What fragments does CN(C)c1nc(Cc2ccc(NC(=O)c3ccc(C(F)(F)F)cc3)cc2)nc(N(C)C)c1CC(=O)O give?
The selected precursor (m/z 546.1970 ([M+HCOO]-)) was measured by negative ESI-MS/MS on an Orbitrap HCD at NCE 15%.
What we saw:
[456.1992,1.00], [478.1369,0.11], [500.1913,0.06]
